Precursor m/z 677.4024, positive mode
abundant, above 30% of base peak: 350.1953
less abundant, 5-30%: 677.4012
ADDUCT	[2M+Na]+
FORMULA	C18H25N5O
PRECURSOR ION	C36H50N10NaO2+
FRAGMENTS	350.1953 C18H25N5NaO+
INSTRUMENT	Bruker timsTOF Pro 2
COLLISION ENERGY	20 eV
CCS	273.7
